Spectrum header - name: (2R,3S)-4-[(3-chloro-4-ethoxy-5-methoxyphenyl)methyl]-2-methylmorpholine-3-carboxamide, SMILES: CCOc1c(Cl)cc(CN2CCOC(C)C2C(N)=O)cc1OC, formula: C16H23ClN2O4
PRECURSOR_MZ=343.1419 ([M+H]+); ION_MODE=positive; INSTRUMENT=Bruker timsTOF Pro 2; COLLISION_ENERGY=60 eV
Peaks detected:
Peak m/z,RelativeIntensity
77.0390,5
92.0266,5
100.0083,3
120.0211,4
121.0291,16
125.0162,2
128.0031,66
141.0112,3
155.9980,67
171.0216,100
CCS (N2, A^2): 181.8
